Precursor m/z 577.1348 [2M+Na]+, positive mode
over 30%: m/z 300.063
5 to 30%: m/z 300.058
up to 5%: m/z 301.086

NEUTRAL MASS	277.0726
FORMULA	C12H11F4NO2
PRECURSOR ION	C24H22F8N2NaO4+
INSTRUMENT	Bruker timsTOF Pro 2
COLLISION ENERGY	40 eV
CCS	228.0
